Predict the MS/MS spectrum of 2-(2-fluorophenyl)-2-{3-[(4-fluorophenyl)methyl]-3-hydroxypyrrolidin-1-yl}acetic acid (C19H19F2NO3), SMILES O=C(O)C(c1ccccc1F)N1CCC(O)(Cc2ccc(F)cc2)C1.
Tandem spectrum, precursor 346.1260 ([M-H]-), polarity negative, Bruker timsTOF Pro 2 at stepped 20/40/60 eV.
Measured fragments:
         M/Z    INTENSITY   assignment
--------------------------------------
      95.030         0.03       C6H4F-
     109.046         1.00       C7H6F-
     130.066         0.02       C9H8N-
     172.077         0.35    C11H10NO-
     192.083         0.13   C11H11FNO-
     282.131         0.09
Collision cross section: 262.9
